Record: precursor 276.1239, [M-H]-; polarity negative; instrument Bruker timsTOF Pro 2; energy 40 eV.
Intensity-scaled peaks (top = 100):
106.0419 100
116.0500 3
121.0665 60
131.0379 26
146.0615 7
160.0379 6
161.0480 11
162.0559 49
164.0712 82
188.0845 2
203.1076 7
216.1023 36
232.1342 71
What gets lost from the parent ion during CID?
CO2 (carbon dioxide) to 232.1342
Formula:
C15H19NO4
Enter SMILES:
COc1cc(C(=O)N2CCC(C)(C(=O)O)C2)ccc1C
